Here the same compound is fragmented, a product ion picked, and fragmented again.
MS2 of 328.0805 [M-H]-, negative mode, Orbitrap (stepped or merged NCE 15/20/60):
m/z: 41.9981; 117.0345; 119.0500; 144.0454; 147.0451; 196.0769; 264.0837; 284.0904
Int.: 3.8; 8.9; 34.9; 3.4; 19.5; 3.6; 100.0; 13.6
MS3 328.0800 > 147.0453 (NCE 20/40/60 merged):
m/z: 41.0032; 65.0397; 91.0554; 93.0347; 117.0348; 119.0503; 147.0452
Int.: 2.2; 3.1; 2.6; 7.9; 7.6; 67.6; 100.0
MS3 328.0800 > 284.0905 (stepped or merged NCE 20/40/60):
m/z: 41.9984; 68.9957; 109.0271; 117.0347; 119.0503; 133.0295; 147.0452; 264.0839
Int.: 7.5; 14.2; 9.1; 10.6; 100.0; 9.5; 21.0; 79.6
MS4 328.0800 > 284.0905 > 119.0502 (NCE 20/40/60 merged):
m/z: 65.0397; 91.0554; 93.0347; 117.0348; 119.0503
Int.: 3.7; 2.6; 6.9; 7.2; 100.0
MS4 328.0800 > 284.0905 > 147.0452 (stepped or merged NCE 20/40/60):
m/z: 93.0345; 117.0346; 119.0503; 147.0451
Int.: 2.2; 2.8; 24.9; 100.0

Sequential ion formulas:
C15H13F3NO4- -(C6H6F3NO2)-> C9H7O2-
C15H13F3NO4- -(CO2)-> C14H13F3NO2- -(C6H6F3NO)-> C8H7O-
C15H13F3NO4- -(CO2)-> C14H13F3NO2- -(C5H6F3N)-> C9H7O2-
Question: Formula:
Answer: C15H14F3NO4
Question: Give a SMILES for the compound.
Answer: O=C(C1COc2ccccc21)N1CCC(C(=O)O)(C(F)(F)F)C1
